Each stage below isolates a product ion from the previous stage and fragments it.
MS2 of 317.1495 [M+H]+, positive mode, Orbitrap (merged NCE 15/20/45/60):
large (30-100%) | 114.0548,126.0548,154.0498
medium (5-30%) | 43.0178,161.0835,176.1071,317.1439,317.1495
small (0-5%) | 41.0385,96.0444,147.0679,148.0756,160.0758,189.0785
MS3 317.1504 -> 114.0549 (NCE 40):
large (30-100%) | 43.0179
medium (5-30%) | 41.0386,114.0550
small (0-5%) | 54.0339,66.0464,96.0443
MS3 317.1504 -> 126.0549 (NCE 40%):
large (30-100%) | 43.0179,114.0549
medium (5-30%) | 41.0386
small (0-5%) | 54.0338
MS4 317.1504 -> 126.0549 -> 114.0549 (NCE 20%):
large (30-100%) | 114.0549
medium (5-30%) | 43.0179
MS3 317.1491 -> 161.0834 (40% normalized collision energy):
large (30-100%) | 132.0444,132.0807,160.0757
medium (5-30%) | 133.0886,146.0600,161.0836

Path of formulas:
C17H21N2O4+ -(C12H13NO2)-> C5H8NO2+
C17H21N2O4+ -(C11H13NO2)-> C6H8NO2+ -(C)-> C5H8NO2+
C17H21N2O4+ -(C7H10NO3)-> C10H11NO+
{"formula": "C17H20N2O4", "smiles": "c1(COCC(=O)N2CCCc3cccc(OC)c32)cc(C)on1"}
